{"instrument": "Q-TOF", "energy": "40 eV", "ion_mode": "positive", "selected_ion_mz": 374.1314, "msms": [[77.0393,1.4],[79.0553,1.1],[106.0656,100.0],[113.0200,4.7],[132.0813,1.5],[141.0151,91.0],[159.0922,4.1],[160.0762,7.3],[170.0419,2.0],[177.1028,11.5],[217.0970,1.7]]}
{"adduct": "[M+H]+", "fragments": "160.0762 C10H10NO+, 141.0151 C7H3F2O+, 106.0656 C7H8N+", "formula": "C19H17F2N3O3", "smiles": "O=C(CNC(=O)c1ccc(F)c(F)c1)NC1CCN(c2ccccc2)C1=O", "name": "2-[(3,4-difluorophenyl)formamido]-N-(2-oxo-1-phenylpyrrolidin-3-yl)acetamide"}
